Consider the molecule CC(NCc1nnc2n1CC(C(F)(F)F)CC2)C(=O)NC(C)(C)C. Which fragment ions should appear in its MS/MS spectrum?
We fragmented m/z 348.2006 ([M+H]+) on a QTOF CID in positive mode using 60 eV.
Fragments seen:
big peaks, > 30 %: 192.075 [C7H9F3N3+], 204.075 [C8H9F3N3+]
mid-size peaks, 5–30 %: 103.036 [C5H5F2+], 130.047, 132.056 [C7H6N3+], 152.063, 172.069 [C7H8F2N3+]
small peaks, ≤ 5 %: 77.020 [C3H3F2+], 82.040 [C3H4N3+], 96.056 [C4H6N3+], 105.045 [C6H5N2+], 136.087 [C7H10N3+], 176.068
